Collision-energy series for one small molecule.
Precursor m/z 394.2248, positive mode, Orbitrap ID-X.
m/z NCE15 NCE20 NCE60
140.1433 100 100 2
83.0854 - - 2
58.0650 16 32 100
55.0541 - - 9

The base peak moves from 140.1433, C9H18N+, at the lowest energy to 58.0650, C3H8N+, at the highest.
What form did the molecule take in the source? [M+H]+. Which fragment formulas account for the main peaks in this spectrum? 140.1433 C9H18N+; 58.0650 C3H8N+. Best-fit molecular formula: C22H27N5O2. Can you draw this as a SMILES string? CC1(C)CC(Oc2ccc(-c3ccc(-c4cn[nH]c4)cc3O)nn2)CC(C)(C)N1. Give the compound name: Branaplam.
